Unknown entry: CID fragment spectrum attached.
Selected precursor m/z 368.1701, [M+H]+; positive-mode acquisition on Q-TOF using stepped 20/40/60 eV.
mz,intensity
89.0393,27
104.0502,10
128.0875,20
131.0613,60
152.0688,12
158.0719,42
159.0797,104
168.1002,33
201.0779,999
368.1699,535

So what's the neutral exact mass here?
367.1620
Precursor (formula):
C17H21F3N5O+
What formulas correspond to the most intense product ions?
201.0779 C10H9N4O+; 168.1002 C7H13F3N+
What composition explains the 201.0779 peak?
C10H9N4O+
Neutral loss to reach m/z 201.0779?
C7H12F3N
Molecular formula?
C17H20F3N5O
Unsaturation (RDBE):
9
functional_groups:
urea; benzene ring; pyrrolidine; trifluoromethyl
Translate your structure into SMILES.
CC1(C)C(C(F)(F)F)CCN1C(=O)NCc1cccc(-n2cncn2)c1
